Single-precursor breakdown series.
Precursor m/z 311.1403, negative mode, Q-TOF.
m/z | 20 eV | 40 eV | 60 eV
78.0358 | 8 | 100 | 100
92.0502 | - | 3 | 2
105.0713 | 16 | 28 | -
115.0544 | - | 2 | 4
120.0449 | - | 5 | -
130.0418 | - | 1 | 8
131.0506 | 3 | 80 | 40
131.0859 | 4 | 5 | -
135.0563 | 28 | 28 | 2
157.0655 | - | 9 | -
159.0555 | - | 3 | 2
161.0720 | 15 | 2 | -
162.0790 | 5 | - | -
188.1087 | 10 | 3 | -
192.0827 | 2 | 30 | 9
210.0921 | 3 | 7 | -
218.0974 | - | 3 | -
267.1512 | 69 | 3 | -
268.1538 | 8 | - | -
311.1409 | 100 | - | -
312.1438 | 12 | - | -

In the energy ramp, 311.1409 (C18H19N2O3-) starts as the base peak and 78.0358 (C5H4N-) ends as it.
Adduct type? [M-H]-. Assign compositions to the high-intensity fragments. 267.1512 C17H19N2O-; 188.1087 C12H14NO-; 161.0720 C9H9N2O-; 135.0563 C7H7N2O-; 105.0713 C8H9-; 78.0358 C5H4N-. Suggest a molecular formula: C18H20N2O3. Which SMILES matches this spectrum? Cc1ccccc1CC(C)N(C)C(=O)c1ccnc(C(=O)O)c1. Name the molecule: 4-{methyl[1-(2-methylphenyl)propan-2-yl]carbamoyl}pyridine-2-carboxylic acid.
